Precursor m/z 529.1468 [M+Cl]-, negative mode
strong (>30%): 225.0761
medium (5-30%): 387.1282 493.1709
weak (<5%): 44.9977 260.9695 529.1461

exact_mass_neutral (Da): 494.1788. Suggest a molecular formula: C24H30O11. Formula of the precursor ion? C24H30ClO11-. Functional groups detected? ester; phenol; alcohol; glycoside; benzene ring. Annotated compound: challenge-204. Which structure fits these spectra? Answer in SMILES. CC(O)C(O)(Cc1ccc(O)cc1)C(=O)OCc1ccc(OC2OC(CO)C(O)C(O)C2O)cc1. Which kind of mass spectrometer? Orbitrap ID-X. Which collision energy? NCE 15.
